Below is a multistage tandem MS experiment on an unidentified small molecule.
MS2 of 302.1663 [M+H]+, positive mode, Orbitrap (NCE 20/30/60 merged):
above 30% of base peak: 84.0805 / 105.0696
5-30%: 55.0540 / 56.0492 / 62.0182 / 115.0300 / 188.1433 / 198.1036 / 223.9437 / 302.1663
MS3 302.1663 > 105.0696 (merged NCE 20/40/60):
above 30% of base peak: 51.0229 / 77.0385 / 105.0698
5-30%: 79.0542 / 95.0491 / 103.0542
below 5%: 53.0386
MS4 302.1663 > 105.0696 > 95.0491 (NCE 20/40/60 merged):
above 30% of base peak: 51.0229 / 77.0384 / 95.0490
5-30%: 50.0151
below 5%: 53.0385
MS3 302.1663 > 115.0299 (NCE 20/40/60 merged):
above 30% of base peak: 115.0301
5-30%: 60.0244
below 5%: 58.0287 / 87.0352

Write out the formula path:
C17H21FN3O+ -(C9H12FN3O)-> C8H9+
C17H21FN3O+ -(C13H17N)-> C4H4FN2O+
Which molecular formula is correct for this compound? C17H20FN3O. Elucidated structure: CC(c1ccccc1)N1CCC(Oc2ncc(F)cn2)CC1.
